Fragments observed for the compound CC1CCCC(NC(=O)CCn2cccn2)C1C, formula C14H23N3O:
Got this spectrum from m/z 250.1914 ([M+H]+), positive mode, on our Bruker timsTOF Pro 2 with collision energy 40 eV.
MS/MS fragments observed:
{"masses": [72.046,123.057,111.118,69.071,69.046,182.155,67.056],
 "heights": [100,95,52,40,36,32,2]}
CCS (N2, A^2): 162.9
